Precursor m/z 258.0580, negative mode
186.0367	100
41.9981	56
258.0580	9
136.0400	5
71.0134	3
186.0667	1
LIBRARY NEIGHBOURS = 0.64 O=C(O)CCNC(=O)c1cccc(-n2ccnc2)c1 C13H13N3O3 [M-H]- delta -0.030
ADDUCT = [M-H]-
CANDIDATE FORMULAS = C7H16ClFN3O2P (0.0 ppm), C7H10FN7OS (+0.5 ppm), C11H11F2NO4 (-1.3 ppm), C6H17N3O4S2 (-3.0 ppm), C11H15Cl2N3 (+3.8 ppm); 14 CHNOPSFCl formulas within 5 ppm
FORMULA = C11H11F2NO4
GROUPS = carboxylic acid; amide; benzene ring
SMILES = O=C(O)CCNC(=O)c1cccc(OC(F)F)c1
INSTRUMENT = Orbitrap ID-X
COLLISION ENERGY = NCE 30%
